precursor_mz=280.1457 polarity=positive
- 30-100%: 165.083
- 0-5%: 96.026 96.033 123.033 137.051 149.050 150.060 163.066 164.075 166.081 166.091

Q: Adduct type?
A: [M+H]+
Q: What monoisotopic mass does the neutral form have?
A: 279.1383
Q: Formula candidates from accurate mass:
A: C14H18FN3O2 (+0.4 ppm), C7H18FN9S (-2.0 ppm), C13H23ClFNO2 (-6.1 ppm), C9H21N5O3S (+6.9 ppm); 14 CHNOPSFCl formulas within 10 ppm
Q: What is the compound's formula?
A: C14H18FN3O2
Q: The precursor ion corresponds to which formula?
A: C14H19FN3O2+
Q: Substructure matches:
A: amide, pyridine, morpholine, pyrrolidine, aryl fluoride
Q: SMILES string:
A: O=C(C1CCCN1c1cccc(F)n1)N1CCOCC1
Q: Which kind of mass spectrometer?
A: Bruker timsTOF Pro 2
Q: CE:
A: 40 eV
Q: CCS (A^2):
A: 237.7
